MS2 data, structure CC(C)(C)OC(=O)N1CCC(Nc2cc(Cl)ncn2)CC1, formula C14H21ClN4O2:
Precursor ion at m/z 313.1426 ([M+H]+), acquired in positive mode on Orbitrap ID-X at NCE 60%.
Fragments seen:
[55.0539, 7]; [56.0491, 18]; [57.0695, 6]; [67.0287, 3]; [84.0803, 61]; [103.0053, 6]; [130.0162, 100]; [213.0903, 11]
